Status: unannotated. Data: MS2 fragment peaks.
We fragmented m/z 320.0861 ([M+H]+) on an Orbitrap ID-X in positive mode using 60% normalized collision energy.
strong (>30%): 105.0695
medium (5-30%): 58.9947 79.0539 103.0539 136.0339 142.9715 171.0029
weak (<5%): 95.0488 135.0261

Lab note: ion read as [M+H]+, so M = 320.0861 - 1.0073 = 319.0788 Da.
The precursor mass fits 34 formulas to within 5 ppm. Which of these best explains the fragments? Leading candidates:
C7H16ClF2N7OS -1.7 ppm, 93%
C10H15ClFN7S +1.9 ppm, 98%
C16H18NO2PS -2.4 ppm, 100%
C17H18ClNOS -2.9 ppm, 100%
C12H15F2N3O3S -4.4 ppm, 100%
Both C17H18ClNOS and C16H18NO2PS account for the product ions equally. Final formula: C17H18ClNOS (-2.9 ppm, RDBE 9).
Peak-by-peak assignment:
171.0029 C8H8ClS+, loss of C9H11NO
142.9715 C6H4ClS+, loss of C11H15NO
136.0339 C8H8S+, loss of C9H11ClNO
105.0695 C8H9+, loss of C9H10ClNOS
103.0539 C8H7+, loss of C9H12ClNOS
79.0539 C6H7+, loss of C11H12ClNOS
58.9947 C2H3S+, loss of C15H16ClNO
Substructures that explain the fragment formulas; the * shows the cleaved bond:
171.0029 *C(C)Sc1ccc(Cl)cc1
142.9715 *Sc1ccc(Cl)cc1
136.0339 *c1ccc(SC(*)C)cc1
105.0695 *C(C)c1ccccc1
Solution: 2-[(4-chlorophenyl)sulfanyl]-N-(1-phenylethyl)propanamide (C17H18ClNOS), SMILES c1cc(Cl)ccc1SC(C)C(=O)NC(C)c1ccccc1.
Stereochemistry: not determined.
